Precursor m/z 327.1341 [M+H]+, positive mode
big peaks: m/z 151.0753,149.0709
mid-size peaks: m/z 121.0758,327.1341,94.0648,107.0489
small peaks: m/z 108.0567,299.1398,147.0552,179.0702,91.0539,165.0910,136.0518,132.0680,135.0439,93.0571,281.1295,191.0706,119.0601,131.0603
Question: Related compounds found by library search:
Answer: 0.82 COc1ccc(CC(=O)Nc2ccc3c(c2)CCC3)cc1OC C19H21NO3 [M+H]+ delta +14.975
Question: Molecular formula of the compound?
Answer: C18H18N2O4
Question: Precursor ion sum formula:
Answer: C18H19N2O4+
Question: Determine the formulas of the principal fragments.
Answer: 151.0753 C9H11O2+, 149.0709 C8H9N2O+, 121.0758 C7H9N2+, 107.0489 C7H7O+, 94.0648 C6H8N+
Question: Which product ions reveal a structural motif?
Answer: 107.0489 = hydroxybenzyl, 91.0539 = benzyl/tropylium
Question: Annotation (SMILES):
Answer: O=C1CN(C(=O)Cc2ccc(OC)c(OC)c2)c2ccccc2N1
Question: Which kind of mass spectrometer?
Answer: Orbitrap ID-X
Question: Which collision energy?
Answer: NCE 20/30/60 merged
